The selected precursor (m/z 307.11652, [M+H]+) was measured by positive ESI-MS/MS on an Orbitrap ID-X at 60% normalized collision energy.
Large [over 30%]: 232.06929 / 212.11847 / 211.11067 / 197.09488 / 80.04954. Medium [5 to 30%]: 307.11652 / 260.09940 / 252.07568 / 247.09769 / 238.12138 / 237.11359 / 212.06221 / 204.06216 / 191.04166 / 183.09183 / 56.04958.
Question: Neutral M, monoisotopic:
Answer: 306.1092
Question: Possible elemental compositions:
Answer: C15H13F3N4 (0.0 ppm), C8H21F2N4O2PS (+0.5 ppm), C11H22Cl2F2N2O (+5.0 ppm); 21 CHNOPSFCl formulas within 5 ppm
Question: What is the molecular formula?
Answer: C15H13F3N4
Question: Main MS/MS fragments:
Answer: 260.09940 C14H12F2N3+; 247.09769 C15H11N4+; 238.12138 C14H14N4+; 237.11359 C14H13N4+
Question: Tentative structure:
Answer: CNc1cc(C)nc2c(-c3ccccc3)c(C(F)(F)F)nn12
